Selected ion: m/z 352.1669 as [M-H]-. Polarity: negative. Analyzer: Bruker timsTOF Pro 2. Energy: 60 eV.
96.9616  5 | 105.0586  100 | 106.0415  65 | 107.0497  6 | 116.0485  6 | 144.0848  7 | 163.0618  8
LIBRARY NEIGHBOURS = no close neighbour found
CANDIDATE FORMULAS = C20H23N3O3 (+0.7 ppm), C15H24ClN7O (+3.1 ppm), C18H28NO4P (-4.0 ppm), C13H20FN9O2 (+5.0 ppm); 46 CHNOPSFCl formulas within 10 ppm
FORMULA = C20H23N3O3
RDBE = 11
SMILES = c1cccc2c1N(Cc1cccc(OCC(N)=O)c1)C(C)CC2C(N)=O
NAME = 1-{[3-(carbamoylmethoxy)phenyl]methyl}-2-methyl-1,2,3,4-tetrahydroquinoline-4-carboxamide
